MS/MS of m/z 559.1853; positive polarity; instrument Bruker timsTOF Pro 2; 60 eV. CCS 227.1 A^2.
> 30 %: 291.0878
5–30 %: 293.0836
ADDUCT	[2M+Na]+
FORMULA	C13H17ClN2O2
